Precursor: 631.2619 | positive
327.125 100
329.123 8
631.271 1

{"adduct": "[2M+Na]+", "neutral_mass": "304.1358", "formula": "C15H20N4OS", "instrument": "Bruker timsTOF Pro 2", "collision_energy": "stepped 20/40/60 eV", "ccs": "277.7"}
